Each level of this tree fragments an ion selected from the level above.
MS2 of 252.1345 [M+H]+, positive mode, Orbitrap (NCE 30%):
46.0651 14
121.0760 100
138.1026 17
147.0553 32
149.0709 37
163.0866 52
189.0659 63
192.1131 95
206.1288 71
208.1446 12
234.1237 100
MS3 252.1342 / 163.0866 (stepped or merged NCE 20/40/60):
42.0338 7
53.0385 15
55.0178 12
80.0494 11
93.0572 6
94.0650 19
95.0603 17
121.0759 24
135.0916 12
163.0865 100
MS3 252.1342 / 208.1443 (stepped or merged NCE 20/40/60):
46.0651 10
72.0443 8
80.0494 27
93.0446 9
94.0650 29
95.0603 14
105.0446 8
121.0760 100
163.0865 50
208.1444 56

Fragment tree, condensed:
C12H18N3O3+, minus C3H7NO2 gives C9H11N2O+
C12H18N3O3+, minus CO2 gives C11H18N3O+
Question: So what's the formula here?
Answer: C12H17N3O3
Question: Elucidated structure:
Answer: CCN1C(=O)CCC(C(=O)O)C1c1cnn(C)c1
